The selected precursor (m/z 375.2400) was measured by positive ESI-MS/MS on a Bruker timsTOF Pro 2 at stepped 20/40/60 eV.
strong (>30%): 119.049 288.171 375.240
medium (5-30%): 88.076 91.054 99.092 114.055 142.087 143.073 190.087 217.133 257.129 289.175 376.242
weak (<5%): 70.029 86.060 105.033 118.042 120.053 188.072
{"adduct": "[M+H]+", "formula": "C20H30N4O3", "smiles": "CN1CCN(Cc2ccc(C(=O)NCCC(=O)N3CCOCC3)cc2)CC1", "name": "4-[(4-methylpiperazin-1-yl)methyl]-N-[3-(morpholin-4-yl)-3-oxopropyl]benzamide"}
